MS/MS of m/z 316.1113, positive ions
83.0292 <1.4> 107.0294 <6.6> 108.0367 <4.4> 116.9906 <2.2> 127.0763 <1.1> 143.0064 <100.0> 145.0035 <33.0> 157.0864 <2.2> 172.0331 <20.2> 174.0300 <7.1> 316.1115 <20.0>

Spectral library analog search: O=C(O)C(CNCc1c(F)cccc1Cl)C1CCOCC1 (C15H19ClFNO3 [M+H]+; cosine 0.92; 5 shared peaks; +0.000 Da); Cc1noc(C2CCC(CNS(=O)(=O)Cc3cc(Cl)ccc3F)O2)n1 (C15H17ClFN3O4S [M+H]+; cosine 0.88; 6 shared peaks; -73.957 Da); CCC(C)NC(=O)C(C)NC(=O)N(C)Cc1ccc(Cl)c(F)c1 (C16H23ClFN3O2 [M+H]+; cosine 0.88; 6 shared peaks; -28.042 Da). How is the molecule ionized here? [M+H]+. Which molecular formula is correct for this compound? C15H19ClFNO3. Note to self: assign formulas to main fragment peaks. 172.0331 C8H8ClFN+; 143.0064 C7H5ClF+; 107.0294 C7H4F+. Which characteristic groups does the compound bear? carboxylic acid; secondary amine; benzene ring; aryl fluoride; aryl chloride. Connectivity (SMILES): O=C(O)C(CNCc1ccc(Cl)cc1F)C1CCOCC1. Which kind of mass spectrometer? Bruker timsTOF Pro 2. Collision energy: stepped 20/40/60 eV. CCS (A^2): 170.1.
